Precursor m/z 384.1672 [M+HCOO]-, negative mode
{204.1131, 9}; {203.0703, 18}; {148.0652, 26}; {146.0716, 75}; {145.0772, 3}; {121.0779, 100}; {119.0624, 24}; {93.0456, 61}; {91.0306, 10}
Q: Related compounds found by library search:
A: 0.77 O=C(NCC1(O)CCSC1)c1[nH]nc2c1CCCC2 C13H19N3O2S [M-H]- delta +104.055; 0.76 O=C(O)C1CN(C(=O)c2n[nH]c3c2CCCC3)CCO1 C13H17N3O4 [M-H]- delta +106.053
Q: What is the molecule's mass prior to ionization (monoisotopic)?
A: 339.1695
Q: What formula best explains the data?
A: C18H21N5O2
Q: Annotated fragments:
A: 204.1131 C11H14N3O-, 146.0716 C8H8N3-, 121.0779 C7H9N2-, 119.0624 C7H7N2-, 93.0456 C5H5N2-, 91.0306 C5H3N2-
Q: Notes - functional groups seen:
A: amide; lactam; pyridine; pyrazole
Q: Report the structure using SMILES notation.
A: O=C(NC1CCCN(c2cccnc2)C1=O)c1[nH]nc2c1CCCC2
Q: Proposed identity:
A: N-[2-oxo-1-(pyridin-3-yl)piperidin-3-yl]-4,5,6,7-tetrahydro-2H-indazole-3-carboxamide
Q: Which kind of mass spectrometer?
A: Bruker timsTOF Pro 2
Q: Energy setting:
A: 60 eV
Q: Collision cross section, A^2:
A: 264.8
